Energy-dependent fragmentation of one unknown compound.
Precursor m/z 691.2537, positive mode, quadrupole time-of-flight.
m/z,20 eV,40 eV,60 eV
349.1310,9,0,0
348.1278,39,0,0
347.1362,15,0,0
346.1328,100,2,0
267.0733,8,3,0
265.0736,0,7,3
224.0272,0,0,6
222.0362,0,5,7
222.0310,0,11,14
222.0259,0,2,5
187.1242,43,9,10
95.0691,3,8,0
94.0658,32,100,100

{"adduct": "[2M+H]+", "fragments": "94.0658 C6H8N+", "formula": "C18H20ClN3O2", "smiles": "CN(Cc1cccn1C)C(=O)c1cc(N2CCCC2=O)ccc1Cl", "name": "2-chloro-N-methyl-N-[(1-methyl-1H-pyrrol-2-yl)methyl]-5-(2-oxopyrrolidin-1-yl)benzamide"}
